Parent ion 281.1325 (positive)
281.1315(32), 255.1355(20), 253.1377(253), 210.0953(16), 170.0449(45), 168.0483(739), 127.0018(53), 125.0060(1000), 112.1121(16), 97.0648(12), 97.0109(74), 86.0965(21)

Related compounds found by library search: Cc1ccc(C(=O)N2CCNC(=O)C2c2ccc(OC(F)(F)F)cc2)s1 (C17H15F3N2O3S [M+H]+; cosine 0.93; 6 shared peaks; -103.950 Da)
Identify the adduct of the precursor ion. [M+H]+
Which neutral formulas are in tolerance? C14H20N2O2S (+2.4 ppm), C11H19ClF2N4 (-5.0 ppm), C6H16F4N6O2 (-6.7 ppm); 23 CHNOPSFCl formulas within 10 ppm
Candidate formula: C14H20N2O2S
What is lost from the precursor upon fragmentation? CO (carbon monoxide) to 253.1377
Notes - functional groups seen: amide, lactam, piperazine, thiophene
Structure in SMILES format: CCCC1(C)C(=O)NCCN1C(=O)c1ccc(C)s1
MS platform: Bruker timsTOF Pro 2
Which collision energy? stepped 20/40/60 eV
CCS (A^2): 162.2
